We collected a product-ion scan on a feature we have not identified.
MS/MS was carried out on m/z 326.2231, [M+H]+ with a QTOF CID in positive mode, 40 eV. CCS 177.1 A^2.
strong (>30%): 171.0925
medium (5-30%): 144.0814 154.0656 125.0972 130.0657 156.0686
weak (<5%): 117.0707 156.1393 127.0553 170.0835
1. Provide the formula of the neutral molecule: C20H27N3O
2. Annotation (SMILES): Cc1cccc(-c2[nH]ncc2CN(C)C2C3CCOC3C2(C)C)c1
3. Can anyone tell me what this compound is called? N,7,7-trimethyl-N-{[5-(3-methylphenyl)-1H-pyrazol-4-yl]methyl}-2-oxabicyclo[3.2.0]heptan-6-amine
